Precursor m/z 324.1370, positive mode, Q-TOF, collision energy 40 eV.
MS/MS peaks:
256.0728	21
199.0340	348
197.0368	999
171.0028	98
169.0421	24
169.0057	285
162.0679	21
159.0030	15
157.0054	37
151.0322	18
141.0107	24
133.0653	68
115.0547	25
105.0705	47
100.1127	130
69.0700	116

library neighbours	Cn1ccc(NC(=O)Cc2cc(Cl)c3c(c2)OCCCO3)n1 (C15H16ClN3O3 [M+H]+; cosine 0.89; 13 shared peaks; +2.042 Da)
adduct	[M+H]+
candidate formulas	C17H22ClNO3 (+2.8 ppm), C16H22NO4P (+3.3 ppm), C12H23Cl2N5O (+5.4 ppm), C11H21N3O8 (-9.7 ppm); 42 CHNOPSFCl formulas within 10 ppm
formula	C17H22ClNO3
precursor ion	C17H23ClNO3+
fragments	197.0368 C10H10ClO2+; 169.0057 C8H6ClO2+; 133.0653 C9H9O+; 100.1127 C6H14N+; 69.0700 C5H9+
rdbe	7
smiles	CC(C1CC1)N(C)C(=O)Cc1cc(Cl)c2c(c1)OCCCO2
